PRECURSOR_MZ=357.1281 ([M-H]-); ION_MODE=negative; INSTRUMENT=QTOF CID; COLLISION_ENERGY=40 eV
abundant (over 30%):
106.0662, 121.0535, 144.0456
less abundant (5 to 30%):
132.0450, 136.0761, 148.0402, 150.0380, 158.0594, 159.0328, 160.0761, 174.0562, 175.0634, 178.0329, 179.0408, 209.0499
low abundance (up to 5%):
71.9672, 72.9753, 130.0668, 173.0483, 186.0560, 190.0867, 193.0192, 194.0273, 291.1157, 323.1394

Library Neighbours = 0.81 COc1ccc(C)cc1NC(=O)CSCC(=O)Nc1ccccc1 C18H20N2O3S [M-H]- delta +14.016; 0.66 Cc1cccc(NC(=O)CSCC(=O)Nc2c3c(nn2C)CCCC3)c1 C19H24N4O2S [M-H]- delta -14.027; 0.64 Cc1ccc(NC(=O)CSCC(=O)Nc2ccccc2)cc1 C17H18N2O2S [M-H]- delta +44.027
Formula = C19H22N2O3S
Fragments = 179.0408 C9H9NOS-; 178.0329 C9H8NOS-; 160.0761 C10H10NO-; 150.0380 C8H8NS-; 144.0456 C9H6NO-; 136.0761 C8H10NO-; 121.0535 C7H7NO-; 106.0662 C7H8N-
Smiles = O=C(CSCC(=O)Nc1cc(C)ccc1OC)Nc1ccc(C)cc1
